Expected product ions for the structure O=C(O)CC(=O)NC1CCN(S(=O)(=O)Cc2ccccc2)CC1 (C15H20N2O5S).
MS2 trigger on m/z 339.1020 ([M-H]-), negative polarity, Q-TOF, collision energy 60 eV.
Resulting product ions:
strong (>30%): 63.9636 [O2S-] 141.1032 [C7H13N2O-]
medium (5-30%): 77.0396 [C6H5-] 78.9736 [HNO2S-] 84.0457 [C4H6NO-] 90.0476 [C7H6-] 139.0869 [C7H11N2O-] 154.0087 [C7H6O2S-]
weak (<5%): 70.0300 [C3H4NO-] 91.0551 [C7H7-] 112.0751 [C6H10NO-] 161.0392 [C5H9N2O2S-]
Collision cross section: 173.7
